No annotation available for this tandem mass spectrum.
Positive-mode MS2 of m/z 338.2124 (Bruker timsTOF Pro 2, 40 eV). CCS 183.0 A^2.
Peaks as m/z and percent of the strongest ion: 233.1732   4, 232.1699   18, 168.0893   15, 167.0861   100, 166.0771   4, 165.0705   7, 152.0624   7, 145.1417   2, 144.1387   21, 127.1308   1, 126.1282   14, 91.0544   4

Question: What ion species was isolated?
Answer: [M+H]+
Question: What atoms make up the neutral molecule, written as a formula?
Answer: C22H27NO2
Question: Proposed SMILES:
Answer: CCCC1(CO)CCN(C(=O)C(c2ccccc2)c2ccccc2)C1
